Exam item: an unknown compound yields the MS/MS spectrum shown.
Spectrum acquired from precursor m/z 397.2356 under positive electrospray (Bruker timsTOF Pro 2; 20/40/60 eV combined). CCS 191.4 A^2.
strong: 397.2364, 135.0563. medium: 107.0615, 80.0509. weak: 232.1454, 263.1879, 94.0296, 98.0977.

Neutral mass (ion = [M+H]+): 397.2356 - 1.0073 = 396.2283 Da.
Mass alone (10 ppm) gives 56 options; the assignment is C21H28N6O2, error +2.4 ppm, RDBE 11.
Fragment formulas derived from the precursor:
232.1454 C13H18N3O+, loss of C8H11N3O
135.0563 C7H7N2O+, loss of C14H22N4O
107.0615 C6H7N2+, loss of C15H22N4O2
80.0509 C5H6N+, loss of C16H23N5O2
Which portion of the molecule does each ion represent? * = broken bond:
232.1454 *C1CCCN(C(=O)c2cnc(C)nc2C)CC1
Spectrum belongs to N-[1-(2,4-dimethylpyrimidine-5-carbonyl)azepan-4-yl]-N,2,4-trimethylpyrimidine-5-carboxamide (C21H28N6O2); structure given as Cc1ncc(C(=O)N2CCCC(N(C)C(=O)c3cnc(C)nc3C)CC2)c(C)n1.
